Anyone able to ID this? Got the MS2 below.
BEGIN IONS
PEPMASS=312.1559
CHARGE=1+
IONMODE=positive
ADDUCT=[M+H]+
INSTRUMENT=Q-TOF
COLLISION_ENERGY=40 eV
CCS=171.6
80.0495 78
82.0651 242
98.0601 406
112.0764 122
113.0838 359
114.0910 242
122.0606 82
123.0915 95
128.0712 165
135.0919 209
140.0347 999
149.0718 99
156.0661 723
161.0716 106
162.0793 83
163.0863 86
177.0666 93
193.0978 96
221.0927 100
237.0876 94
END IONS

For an [M+H]+ ion, the uncharged species has mass 312.1559 - 1.0073 = 311.1486 Da.
Of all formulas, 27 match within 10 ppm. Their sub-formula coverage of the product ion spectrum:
C14H21N3O5 +1.6 ppm, 100%
C12H23F2N3O2S +2.3 ppm, 81%
C12H18FN7O2 -6.4 ppm, 98%
C13H22N5O2P -8.0 ppm, 98%
C14H22ClN5O -8.6 ppm, 92%
Fragment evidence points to C14H21N3O5; deviation +1.6 ppm, 6 rings plus double bonds.
Product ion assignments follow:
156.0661 C7H10NO3+, loss of C7H12N2O2
140.0347 C6H6NO3+, loss of C8H16N2O2
128.0712 C6H10NO2+, loss of C8H12N2O3
114.0910 C6H12NO+, loss of C8H10N2O4
113.0838 C6H11NO+, loss of C8H11N2O4
98.0601 C5H8NO+, loss of C9H14N2O4
82.0651 C5H8N+, loss of C9H14N2O5
Likely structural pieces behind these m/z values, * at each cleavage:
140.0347 *C(=O)c1cc(COC)on1
128.0712 *CC(*)(COC)C(=O)NC
114.0910 *N1CCCC1(*)COC
113.0838 *N1CCCC1(*)COC
This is 2-(methoxymethyl)-1-[5-(methoxymethyl)-1,2-oxazole-3-carbonyl]-N-methylpyrrolidine-2-carboxamide (C14H21N3O5): CNC(=O)C1(COC)CCCN1C(=O)c1cc(COC)on1
